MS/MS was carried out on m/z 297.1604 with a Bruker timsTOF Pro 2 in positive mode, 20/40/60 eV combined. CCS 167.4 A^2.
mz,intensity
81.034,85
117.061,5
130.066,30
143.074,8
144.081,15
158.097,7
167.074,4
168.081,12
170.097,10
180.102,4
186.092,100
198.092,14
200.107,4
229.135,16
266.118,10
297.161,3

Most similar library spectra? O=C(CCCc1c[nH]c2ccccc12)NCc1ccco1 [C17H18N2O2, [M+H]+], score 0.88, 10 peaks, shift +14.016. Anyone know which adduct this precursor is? [M+H]+. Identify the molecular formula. C18H20N2O2. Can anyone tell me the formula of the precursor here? C18H21N2O2+. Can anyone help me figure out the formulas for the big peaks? 186.092 C12H12NO+; 130.066 C9H8N+; 81.034 C5H5O+. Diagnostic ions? 130.066 = indolylmethyl (quinolinium). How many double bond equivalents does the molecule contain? 10. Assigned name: N-[(furan-2-yl)methyl]-4-(1H-indol-3-yl)-N-methylbutanamide. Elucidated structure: CN(Cc1ccco1)C(=O)CCCc1c[nH]c2ccccc12.
